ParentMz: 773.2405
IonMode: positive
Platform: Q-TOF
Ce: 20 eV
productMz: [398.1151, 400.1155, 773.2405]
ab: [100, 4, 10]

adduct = [2M+Na]+
neutral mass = 375.1253
formula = C18H21N3O4S
